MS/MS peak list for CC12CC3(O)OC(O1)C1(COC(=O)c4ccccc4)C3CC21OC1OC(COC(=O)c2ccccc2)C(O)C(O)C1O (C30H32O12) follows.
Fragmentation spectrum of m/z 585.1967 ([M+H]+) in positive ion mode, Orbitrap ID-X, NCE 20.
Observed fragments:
short, up to 5%: 109.0282	123.0438	133.0646	145.0495	165.0546	177.0547. medium, 5 to 30%: 127.0388	151.0754	179.0702	249.0763	267.0868	301.1078	319.1185. tall, over 30%: 105.0333	197.0811.
